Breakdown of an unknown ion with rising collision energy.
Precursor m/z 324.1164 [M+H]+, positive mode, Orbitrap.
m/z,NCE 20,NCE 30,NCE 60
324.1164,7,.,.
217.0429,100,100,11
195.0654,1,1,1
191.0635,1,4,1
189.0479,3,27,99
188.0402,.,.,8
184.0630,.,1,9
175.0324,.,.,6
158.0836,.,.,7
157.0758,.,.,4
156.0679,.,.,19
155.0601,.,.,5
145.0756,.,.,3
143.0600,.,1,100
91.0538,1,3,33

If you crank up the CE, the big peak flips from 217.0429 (C11H9N2OS+) to 143.0600 (C9H7N2+).
Write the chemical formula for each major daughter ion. 217.0429 C11H9N2OS+, 189.0479 C10H9N2S+, 143.0600 C9H7N2+, 91.0538 C7H7+. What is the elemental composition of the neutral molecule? C18H17N3OS. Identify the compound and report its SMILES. Cc1nc2ccccc2nc1SCC(=O)NCc1ccccc1.
